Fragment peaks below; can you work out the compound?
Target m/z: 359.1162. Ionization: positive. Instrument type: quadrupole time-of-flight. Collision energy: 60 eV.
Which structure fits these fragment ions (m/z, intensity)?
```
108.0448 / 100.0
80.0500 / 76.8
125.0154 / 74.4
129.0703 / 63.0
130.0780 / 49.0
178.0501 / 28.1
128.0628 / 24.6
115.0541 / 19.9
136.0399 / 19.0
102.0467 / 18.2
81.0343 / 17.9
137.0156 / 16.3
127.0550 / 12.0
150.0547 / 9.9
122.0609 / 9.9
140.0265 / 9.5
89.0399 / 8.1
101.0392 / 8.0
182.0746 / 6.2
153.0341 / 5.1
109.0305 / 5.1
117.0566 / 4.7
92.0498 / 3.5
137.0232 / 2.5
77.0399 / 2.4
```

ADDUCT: [M+H]+
FORMULA: C19H19ClN2O3
SMILES: CC(=O)Nc1ccc(O)c(C(=O)NCC2(c3cccc(Cl)c3)CC2)c1
